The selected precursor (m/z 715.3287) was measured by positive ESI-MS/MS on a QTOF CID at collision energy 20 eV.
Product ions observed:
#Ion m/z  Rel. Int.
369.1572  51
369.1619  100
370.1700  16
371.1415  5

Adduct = [2M+Na]+
Formula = C19H23FN2O3
Rdbe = 9
